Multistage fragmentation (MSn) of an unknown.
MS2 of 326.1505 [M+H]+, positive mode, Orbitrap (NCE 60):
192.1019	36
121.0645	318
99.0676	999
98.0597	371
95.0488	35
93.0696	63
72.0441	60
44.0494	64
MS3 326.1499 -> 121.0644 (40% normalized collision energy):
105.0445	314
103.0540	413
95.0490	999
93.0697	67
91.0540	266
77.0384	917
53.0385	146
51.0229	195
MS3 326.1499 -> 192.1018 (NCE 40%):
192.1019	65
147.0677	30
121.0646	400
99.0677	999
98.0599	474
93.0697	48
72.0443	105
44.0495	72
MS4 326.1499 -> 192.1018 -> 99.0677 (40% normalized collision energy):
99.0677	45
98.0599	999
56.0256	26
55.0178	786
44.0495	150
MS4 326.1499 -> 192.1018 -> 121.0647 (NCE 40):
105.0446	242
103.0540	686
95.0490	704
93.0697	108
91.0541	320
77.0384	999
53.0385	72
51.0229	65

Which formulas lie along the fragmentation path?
C18H20N3O3+ -(C10H11N3O2)-> C8H9O+
C18H20N3O3+ -(C7H6N2O)-> C11H14NO2+ -(C6H5O)-> C5H9NO+
C18H20N3O3+ -(C7H6N2O)-> C11H14NO2+ -(C3H5NO)-> C8H9O+
Formula: C18H19N3O3
Smiles: CC(Oc1ccccc1)C(=O)NCCn1cc(-c2ccoc2)cn1
